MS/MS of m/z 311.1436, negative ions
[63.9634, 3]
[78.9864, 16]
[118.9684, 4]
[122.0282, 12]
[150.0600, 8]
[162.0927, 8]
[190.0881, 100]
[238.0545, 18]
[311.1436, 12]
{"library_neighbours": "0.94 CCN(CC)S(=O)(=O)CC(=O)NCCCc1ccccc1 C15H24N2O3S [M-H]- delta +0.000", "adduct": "[M-H]-", "formula": "C15H24N2O3S", "precursor_ion": "C15H23N2O3S-", "smiles": "CCN(CC)S(=O)(=O)CC(=O)NC(C)c1ccc(C)cc1", "instrument": "Bruker timsTOF Pro 2", "collision_energy": "stepped 20/40/60 eV", "ccs": "177.0"}
